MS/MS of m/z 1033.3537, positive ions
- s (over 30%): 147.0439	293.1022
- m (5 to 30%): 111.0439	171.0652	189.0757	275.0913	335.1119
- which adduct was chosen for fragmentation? [M+H]+
- Which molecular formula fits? C49H60O24
- Fragment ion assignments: 189.0757 C8H13O5+, 147.0439 C9H7O2+, 111.0439 C6H7O2+
- Based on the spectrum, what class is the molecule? Organooxygen compounds / Carbohydrates and carbohydrate conjugates
- Annotated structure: C1(OC2OC(C)C(OC(C)=O)C(O)C2O)C(C)OC(OC2C(C)OC(c3c(O)cc(OC4OC(CO)C(O)C4O)c(C(=O)CCc4ccc(O)cc4)c3O)C(O)C2O)C(O)C1OC(=O)C=Cc1ccc(O)cc1
- Instrument: Orbitrap ID-X
- Energy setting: NCE 20
